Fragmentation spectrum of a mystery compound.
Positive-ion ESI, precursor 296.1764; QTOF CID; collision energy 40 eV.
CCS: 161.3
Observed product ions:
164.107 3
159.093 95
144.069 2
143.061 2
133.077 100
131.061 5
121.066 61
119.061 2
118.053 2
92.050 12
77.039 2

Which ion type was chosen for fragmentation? [M+H]+. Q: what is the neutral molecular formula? C18H21N3O. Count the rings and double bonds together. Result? 10. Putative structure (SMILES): CC(NCc1cccc(CO)c1)c1nc2ccccc2n1C. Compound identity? [3-({[1-(1-methyl-1H-1,3-benzodiazol-2-yl)ethyl]amino}methyl)phenyl]methanol.
